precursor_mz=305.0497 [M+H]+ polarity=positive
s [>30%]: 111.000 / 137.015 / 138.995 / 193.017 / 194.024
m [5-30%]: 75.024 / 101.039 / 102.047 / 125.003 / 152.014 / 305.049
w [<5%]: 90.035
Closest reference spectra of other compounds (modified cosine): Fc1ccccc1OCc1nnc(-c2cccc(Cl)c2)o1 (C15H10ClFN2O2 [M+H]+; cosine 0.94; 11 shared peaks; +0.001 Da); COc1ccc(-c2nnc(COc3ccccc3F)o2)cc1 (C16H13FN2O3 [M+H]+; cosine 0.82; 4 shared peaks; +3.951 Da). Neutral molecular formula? C15H10ClFN2O2. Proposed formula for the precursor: C15H11ClFN2O2+. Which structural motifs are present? benzene ring; aryl fluoride; aryl chloride. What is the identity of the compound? 2-(4-chlorophenyl)-5-[(2-fluorophenoxy)methyl]-1,3,4-oxadiazole. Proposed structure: Fc1ccccc1OCc1nnc(-c2ccc(Cl)cc2)o1. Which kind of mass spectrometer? Bruker timsTOF Pro 2. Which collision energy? 20/40/60 eV combined. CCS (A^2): 169.2.
